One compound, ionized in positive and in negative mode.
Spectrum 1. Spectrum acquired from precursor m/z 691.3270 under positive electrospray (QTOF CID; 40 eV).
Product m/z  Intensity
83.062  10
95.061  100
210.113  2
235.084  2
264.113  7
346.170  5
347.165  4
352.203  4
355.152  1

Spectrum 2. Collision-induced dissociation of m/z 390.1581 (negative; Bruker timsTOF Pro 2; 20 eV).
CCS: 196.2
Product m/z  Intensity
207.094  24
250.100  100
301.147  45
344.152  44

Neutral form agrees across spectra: 345.1599 from 691.3270 as [2M+H]+; 345.1599 from 390.1581 as [M+HCOO]-.
1. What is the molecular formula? C17H20FN5O2
2. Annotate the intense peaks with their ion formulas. from the [M+HCOO]- precursor, 344.152 C17H19FN5O2-, 250.100 C12H13FN3O2-, 207.094 C11H12FN2O-
3. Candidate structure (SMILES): Cc1[nH]ncc1CNC(=O)N1CCN(C(=O)c2cccc(F)c2)CC1
